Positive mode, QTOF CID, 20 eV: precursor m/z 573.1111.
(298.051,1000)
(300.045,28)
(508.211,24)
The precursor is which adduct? [2M+Na]+
What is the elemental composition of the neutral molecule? C14H13NO3S
What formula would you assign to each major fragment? 298.051 C14H13NNaO3S+
